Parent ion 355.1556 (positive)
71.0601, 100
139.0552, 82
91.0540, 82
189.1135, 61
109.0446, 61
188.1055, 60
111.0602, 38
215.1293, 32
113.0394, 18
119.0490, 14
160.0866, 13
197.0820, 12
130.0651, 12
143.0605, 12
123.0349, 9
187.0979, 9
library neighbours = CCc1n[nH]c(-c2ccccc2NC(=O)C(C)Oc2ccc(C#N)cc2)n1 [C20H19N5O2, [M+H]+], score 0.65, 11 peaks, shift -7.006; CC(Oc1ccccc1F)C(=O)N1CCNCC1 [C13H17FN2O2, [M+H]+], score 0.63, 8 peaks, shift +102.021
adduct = [M+H]+
neutral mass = 354.1492
candidate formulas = C16H23ClF4N2 (-0.8 ppm), C18H23FO6 (+1.3 ppm), C19H19FN4O2 (-2.5 ppm), C13H24ClFN4O4 (+3.7 ppm); 35 CHNOPSFCl formulas within 5 ppm
formula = C19H19FN4O2
precursor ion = C19H20FN4O2+
rdbe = 12
smiles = CCc1nc(-c2ccccc2NC(=O)C(C)Oc2ccccc2F)n[nH]1
name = N-[2-(3-ethyl-1H-1,2,4-triazol-5-yl)phenyl]-2-(2-fluorophenoxy)propanamide
instrument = Orbitrap ID-X
collision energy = NCE 60%
